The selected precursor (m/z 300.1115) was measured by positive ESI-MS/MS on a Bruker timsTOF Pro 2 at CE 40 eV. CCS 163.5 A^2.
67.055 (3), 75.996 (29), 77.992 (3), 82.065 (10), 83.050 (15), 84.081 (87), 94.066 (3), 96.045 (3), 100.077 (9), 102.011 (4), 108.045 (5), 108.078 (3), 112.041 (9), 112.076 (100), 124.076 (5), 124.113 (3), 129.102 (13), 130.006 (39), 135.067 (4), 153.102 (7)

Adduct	[M+H]+
Formula	C13H18ClN3O3
Precursor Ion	C13H19ClN3O3+
Smiles	c1(Cl)onc(C)c1CCC(=O)N1CC(C)C(C(N)=O)C1
